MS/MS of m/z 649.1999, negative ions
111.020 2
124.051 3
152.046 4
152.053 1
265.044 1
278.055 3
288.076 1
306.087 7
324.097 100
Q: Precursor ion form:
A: [2M-H]-
Q: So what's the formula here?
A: C15H14F3N3O2
Q: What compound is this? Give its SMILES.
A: O=C(c1cc[nH]n1)N1CC(O)CC1c1ccc(C(F)(F)F)cc1
Q: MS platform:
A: Bruker timsTOF Pro 2
Q: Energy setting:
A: 20/40/60 eV combined
Q: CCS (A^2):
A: 233.4
